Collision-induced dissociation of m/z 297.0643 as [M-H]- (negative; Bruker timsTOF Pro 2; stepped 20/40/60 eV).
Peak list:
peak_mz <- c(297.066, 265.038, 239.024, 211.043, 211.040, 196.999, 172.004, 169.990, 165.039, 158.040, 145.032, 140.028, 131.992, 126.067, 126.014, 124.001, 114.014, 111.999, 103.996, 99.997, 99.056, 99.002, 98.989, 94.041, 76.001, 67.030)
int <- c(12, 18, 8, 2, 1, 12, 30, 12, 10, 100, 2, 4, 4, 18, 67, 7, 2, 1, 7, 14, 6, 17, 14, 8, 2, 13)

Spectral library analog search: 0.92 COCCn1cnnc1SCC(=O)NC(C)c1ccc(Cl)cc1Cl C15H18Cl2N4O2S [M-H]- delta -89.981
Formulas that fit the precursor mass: C9H13F3N4O2S (+1.5 ppm), C7H16ClN6O3P (+1.9 ppm), C12H7FN8O (-3.7 ppm); 52 CHNOPSFCl formulas within 10 ppm
Predicted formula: C9H13F3N4O2S
The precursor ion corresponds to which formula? C9H12F3N4O2S-
What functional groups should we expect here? amide, methoxy, thioether, trifluoromethyl
Write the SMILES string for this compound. COCCn1cnnc1SCC(=O)NCC(F)(F)F
